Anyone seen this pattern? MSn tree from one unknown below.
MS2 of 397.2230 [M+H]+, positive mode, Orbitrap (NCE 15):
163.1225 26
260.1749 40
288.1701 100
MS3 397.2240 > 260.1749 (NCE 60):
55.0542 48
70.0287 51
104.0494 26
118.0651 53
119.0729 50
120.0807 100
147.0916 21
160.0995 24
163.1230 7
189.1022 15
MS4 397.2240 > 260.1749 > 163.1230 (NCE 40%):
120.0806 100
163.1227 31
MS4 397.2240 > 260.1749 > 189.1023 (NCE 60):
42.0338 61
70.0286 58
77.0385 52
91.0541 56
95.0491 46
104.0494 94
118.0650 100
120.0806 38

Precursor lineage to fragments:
C22H29N4O3+ -(C7H7NO2)-> C15H22N3O+ -(C5H7NO)-> C10H15N2+
C22H29N4O3+ -(C7H7NO2)-> C15H22N3O+ -(C4H9N)-> C11H13N2O+
What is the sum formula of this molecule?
C22H28N4O3
Canonical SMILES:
c1ccc(N2CCN(C(=O)NC(C(=O)Nc3ccc(O)cc3)C(C)C)CC2)cc1
